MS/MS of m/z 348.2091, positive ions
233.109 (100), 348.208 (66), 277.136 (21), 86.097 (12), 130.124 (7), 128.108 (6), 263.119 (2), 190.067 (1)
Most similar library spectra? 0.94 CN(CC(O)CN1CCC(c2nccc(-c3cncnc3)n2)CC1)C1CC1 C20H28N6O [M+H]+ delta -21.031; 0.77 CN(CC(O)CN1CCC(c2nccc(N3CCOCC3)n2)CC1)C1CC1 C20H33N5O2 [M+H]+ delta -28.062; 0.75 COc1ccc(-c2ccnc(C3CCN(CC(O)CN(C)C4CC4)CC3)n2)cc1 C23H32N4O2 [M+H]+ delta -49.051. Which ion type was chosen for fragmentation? [M+H]+. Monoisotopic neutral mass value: 347.2009. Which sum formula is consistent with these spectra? C19H26FN3O2. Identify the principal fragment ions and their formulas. 277.136 C15H18FN2O2+; 233.109 C13H14FN2O+; 130.124 C7H16NO+; 128.108 C7H14NO+; 86.097 C5H12N+. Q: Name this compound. 1-[cyclopropyl(methyl)amino]-3-[4-(6-fluoro-1,2-benzoxazol-3-yl)piperidin-1-yl]propan-2-ol. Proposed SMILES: C1CC(c2noc3cc(F)ccc23)CCN1CC(O)CN(C)C1CC1. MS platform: Bruker timsTOF Pro 2. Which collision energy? 20 eV.
